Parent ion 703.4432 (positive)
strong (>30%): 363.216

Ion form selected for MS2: [2M+Na]+. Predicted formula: C20H28N4O. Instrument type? Bruker timsTOF Pro 2. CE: 40 eV. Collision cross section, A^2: 256.3.
